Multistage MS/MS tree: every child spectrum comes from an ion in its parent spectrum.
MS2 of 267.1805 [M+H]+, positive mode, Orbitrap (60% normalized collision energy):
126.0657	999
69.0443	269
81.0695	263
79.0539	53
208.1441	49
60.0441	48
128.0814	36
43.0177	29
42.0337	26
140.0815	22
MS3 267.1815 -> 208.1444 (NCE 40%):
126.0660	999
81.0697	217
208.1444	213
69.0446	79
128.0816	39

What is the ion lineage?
C13H23N4O2+ -(C2H5NO)-> C11H18N3O+
FORMULA: C13H22N4O2
SMILES: CC(=O)NC1CCCCC1Cc1nn(C)c(=O)n1C
